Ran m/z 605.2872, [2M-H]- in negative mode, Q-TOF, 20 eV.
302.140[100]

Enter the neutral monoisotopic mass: 303.1471. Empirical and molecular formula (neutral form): C17H21NO4. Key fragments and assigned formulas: 302.140 C17H20NO4-.
